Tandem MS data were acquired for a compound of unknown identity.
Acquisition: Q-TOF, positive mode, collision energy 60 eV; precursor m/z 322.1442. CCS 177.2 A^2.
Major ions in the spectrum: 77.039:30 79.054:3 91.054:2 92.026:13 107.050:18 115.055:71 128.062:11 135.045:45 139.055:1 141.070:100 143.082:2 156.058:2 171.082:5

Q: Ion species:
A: [M+H]+
Q: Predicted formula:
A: C20H19NO3
Q: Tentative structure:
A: C(=O)(NCc1c(OC)ccc2ccccc12)c1ccc(OC)cc1
